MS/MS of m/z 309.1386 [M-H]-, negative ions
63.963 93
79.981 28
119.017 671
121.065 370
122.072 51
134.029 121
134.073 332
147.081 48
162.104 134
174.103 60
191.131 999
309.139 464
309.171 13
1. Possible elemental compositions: C9H23ClN8S (+1.2 ppm), C14H22N4O2S (-1.5 ppm), C17H18N4O2 (+9.4 ppm); 32 CHNOPSFCl formulas within 10 ppm
2. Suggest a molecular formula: C14H22N4O2S
3. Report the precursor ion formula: C14H21N4O2S-
4. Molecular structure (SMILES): C1(c2n[nH]c(C3CC3)n2)CCCN(S(=O)(=O)C2(C)CC2)C1
5. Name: 3-(5-cyclopropyl-1H-1,2,4-triazol-3-yl)-1-[(1-methylcyclopropyl)sulfonyl]piperidine
6. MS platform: Bruker timsTOF Pro 2
7. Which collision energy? 40 eV
8. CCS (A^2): 185.2
